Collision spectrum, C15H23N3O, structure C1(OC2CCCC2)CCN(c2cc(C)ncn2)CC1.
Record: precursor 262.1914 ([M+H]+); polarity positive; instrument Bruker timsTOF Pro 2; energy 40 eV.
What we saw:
95.0606[6][C5H7N2+] 122.0714[35][C6H8N3+] 166.0979[3][C8H12N3O+] 176.1185[15][C10H14N3+] 194.1293[100][C10H16N3O+] 262.1917[52][C15H24N3O+]
